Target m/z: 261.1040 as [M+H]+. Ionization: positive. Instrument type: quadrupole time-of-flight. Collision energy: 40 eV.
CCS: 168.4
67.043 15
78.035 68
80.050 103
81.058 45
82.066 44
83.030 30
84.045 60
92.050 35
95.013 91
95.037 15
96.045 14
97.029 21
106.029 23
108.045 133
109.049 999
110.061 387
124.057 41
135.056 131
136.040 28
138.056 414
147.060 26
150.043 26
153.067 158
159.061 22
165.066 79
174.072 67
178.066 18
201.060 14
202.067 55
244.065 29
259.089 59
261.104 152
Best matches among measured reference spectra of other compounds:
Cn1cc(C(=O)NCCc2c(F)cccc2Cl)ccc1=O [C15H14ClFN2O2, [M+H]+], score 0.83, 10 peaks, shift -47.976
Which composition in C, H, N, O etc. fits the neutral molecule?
C14H13FN2O2
Can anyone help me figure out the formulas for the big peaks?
165.066 C8H9N2O2+, 153.067 C7H9N2O2+, 138.056 C7H8NO2+, 135.056 C7H7N2O+, 110.061 C6H8NO+
Canonical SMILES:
Cn1cc(C(=O)NCc2cccc(F)c2)ccc1=O
